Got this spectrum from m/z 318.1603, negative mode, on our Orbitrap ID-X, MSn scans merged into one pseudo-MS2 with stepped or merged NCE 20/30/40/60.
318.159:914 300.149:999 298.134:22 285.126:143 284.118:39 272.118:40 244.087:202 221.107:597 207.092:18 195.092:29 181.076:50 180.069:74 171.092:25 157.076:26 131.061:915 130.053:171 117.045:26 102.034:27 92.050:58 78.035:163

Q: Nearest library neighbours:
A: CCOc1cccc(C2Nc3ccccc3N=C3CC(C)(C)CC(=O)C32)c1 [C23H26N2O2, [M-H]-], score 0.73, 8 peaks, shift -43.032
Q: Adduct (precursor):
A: [M-H]-
Q: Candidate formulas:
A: C15H21F4N3 (+1.3 ppm), C10H19F2N9O (-1.5 ppm), C20H21N3O (-2.8 ppm), C14H26ClF4N (-4.4 ppm), C13H26N3O4P (+4.6 ppm); 11 CHNOPSFCl formulas within 5 ppm
Q: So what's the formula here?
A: C20H21N3O
Q: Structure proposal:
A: N1c2ccccc2NC2=C(C(=O)CC(C)(C)C2)C1c1ccccn1
